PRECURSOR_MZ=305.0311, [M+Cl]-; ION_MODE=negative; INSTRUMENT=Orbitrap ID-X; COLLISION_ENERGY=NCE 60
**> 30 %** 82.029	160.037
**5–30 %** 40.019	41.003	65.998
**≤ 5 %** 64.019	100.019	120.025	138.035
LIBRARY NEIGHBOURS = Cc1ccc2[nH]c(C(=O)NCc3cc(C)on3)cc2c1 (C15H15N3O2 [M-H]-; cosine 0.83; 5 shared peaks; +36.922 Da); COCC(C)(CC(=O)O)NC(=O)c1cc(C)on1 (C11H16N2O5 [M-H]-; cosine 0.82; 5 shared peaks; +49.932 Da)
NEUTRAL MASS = 270.0616
FORMULA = C12H9F3N2O2
CLASS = Benzenoids > Benzene and substituted derivatives > Anilides
GROUPS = amide; benzene ring; trifluoromethyl
NAME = leflunomide
SMILES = Cc1oncc1C(=O)Nc1ccc(C(F)(F)F)cc1
